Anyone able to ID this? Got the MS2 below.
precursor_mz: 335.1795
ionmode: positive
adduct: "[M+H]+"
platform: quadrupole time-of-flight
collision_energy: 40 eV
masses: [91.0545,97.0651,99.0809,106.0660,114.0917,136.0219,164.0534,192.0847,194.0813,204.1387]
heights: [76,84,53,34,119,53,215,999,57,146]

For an [M+H]+ ion, the uncharged species has mass 335.1795 - 1.0073 = 334.1722 Da.
My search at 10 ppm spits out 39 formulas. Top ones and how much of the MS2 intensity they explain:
C18H26N2O2S +2.2 ppm, 95%
C10H22N8O5 +2.7 ppm, 84%
C8H24F2N8O2S +3.4 ppm, 87%
C11H23FN8OS +6.8 ppm, 95%
Rather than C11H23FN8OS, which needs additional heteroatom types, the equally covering C18H26N2O2S is selected (+2.2 ppm, RDBE 7).
My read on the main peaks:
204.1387 C13H18NO+, loss of C5H9NOS
192.0847 C11H14NS+, loss of C7H13NO2
164.0534 C9H10NS+, loss of C9H17NO2
114.0917 C6H12NO+, loss of C12H15NOS
106.0660 C7H8N+, loss of C11H19NO2S
99.0809 C6H11O+, loss of C12H16N2OS
97.0651 C6H9O+, loss of C12H18N2OS
91.0545 C7H7+, loss of C11H20N2O2S; benzyl/tropylium
Cleaved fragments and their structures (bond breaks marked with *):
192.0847 *C(c1ccccc1)N1CCSCC1
114.0917 *NC(C)C1CCCO1
99.0809 *C(C)C1CCCO1
97.0651 *C(C)C1CCCO1
Best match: C1CCC(C(C)NC(=O)C(c2ccccc2)N2CCSCC2)O1 [C18H26N2O2S]
